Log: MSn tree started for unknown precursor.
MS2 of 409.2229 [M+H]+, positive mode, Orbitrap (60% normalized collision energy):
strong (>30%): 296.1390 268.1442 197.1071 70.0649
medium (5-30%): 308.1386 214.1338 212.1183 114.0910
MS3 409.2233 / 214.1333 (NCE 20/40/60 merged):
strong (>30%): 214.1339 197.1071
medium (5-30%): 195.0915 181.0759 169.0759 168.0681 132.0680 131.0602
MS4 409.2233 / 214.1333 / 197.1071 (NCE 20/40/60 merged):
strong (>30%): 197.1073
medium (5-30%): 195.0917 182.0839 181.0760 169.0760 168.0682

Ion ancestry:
C23H29N4O3+, minus C10H13NO3 gives C13H16N3+, minus H3N gives C13H13N2+
- Formula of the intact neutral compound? C23H28N4O3
- Structure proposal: O=C(C1CC(=O)N(C2CCOCC2)C1)N1CCC(c2ccc3cccnc3n2)CC1
- Molecule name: 4-[4-(1,8-naphthyridin-2-yl)piperidine-1-carbonyl]-1-(oxan-4-yl)pyrrolidin-2-one
